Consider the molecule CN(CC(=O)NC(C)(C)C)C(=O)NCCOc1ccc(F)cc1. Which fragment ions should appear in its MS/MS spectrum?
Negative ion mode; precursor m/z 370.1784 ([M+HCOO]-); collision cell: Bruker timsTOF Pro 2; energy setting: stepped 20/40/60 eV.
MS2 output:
m/z: 111.026, i: 100, id: C6H4FO-
m/z: 143.119, i: 48, id: C7H15N2O-
m/z: 324.173, i: 26, id: C16H23FN3O3-
Collision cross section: 189.3
